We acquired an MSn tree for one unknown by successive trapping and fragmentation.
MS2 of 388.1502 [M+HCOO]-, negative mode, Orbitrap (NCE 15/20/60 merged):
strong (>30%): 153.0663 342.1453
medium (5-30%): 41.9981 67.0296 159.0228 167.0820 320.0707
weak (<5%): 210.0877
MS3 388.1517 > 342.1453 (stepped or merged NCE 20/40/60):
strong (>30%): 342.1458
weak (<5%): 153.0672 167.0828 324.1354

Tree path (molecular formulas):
C19H22N3O6- -(CH2O2)-> C18H20N3O4-
Formula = C18H21N3O4
Smiles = O=C(CN1C(=O)NC2(CCCC2)C1=O)NC1c2ccccc2CC1O
